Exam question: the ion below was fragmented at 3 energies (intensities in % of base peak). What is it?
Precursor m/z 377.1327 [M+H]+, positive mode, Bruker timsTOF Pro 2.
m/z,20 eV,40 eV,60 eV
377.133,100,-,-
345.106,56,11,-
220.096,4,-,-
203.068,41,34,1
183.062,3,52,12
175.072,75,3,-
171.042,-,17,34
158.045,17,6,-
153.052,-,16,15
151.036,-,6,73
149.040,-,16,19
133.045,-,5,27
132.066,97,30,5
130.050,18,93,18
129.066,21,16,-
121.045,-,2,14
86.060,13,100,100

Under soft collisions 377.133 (C16H20F3N2O5+) leads; under hard collisions 86.060 (C4H8NO+) leads.
- Neutral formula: C16H19F3N2O5
- Assigned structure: COCC(NC(=O)N1CCOC(C(=O)O)C1)c1cccc(C(F)(F)F)c1
